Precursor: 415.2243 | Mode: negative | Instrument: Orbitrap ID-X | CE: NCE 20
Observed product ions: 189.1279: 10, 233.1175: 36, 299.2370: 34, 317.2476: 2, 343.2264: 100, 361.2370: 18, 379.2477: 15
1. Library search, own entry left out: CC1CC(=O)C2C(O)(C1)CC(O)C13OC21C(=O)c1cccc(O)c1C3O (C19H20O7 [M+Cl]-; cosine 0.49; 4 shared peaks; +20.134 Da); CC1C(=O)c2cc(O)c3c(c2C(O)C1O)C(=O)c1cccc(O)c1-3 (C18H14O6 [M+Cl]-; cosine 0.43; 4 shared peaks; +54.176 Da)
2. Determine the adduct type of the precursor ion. [M+Cl]-
3. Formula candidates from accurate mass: C23H37FOS (0.0 ppm), C17H37ClN4O3 (-1.4 ppm), C22H36O5 (-3.6 ppm), C18H32F4N4 (-3.7 ppm), C16H34F2N6S (+4.0 ppm); 13 CHNOPSFCl formulas within 5 ppm
4. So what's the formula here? C22H36O5
5. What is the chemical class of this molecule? Fatty Acyls / Fatty acids and conjugates
6. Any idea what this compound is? Limaprost
7. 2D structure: CCCCC(C)CC(O)C=CC1C(O)CC(=O)C1CCCCC=CC(=O)O
